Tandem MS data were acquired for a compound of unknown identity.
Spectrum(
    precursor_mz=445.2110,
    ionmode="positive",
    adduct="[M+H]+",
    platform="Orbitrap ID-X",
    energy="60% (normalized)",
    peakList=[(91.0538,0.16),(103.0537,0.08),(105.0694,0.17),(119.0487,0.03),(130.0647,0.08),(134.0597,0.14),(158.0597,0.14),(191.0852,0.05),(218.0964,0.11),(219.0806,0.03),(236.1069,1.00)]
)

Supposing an [M+H]+ ion, M works out to 445.2110 - 1.0073 = 444.2037 Da.
Searched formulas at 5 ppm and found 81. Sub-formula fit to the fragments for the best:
C21H29N6O3P -0.3 ppm, 100%
C22H29ClN6O2 -0.7 ppm, 100%
C20H25FN8O3 +0.8 ppm, 100%
C25H30F2N2OS -2.2 ppm, 100%
C27H28N2O4 -2.7 ppm, 100%
Rather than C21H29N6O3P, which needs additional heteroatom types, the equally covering C27H28N2O4 is selected (-2.7 ppm, RDBE 15).
Interpreting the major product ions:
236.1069 C16H14NO+, loss of C11H15NO3
218.0964 C16H12N+, loss of C11H17NO4
158.0597 C10H8NO+, loss of C17H21NO3
134.0597 C8H8NO+, loss of C19H21NO3
130.0647 C9H8N+, loss of C18H21NO4
105.0694 C8H9+, loss of C19H20N2O4
91.0538 C7H7+, loss of C20H22N2O4; benzyl/tropylium
What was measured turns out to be C(Cc1ccccc1)(C(=O)NCCc1ccc(OC)c(OC)c1)N1Cc2ccccc2C1=O, i.e. C27H28N2O4.
Q: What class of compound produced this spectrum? Organic acids and derivatives > Carboxylic acids and derivatives
